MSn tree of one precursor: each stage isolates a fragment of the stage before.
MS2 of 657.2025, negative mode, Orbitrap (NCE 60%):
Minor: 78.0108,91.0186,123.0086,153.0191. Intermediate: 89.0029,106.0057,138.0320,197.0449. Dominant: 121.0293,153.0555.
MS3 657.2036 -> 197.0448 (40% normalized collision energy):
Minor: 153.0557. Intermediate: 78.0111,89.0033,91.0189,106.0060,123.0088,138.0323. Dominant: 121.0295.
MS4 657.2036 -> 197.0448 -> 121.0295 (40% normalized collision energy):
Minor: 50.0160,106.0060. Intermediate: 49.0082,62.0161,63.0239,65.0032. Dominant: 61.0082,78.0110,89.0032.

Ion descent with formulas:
C29H37O17- -(C20H28O12)-> C9H9O5- -(C2H4O3)-> C7H5O2-
Q: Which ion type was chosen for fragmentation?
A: [M-H]-
Q: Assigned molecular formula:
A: C29H38O17
Q: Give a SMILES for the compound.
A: c1(OC)cc(CO)cc(OC)c1OC1OC(COC2OCC(O)(COC(=O)c3cc(OC)c(O)c(OC)c3)C2O)C(O)C(O)C1O
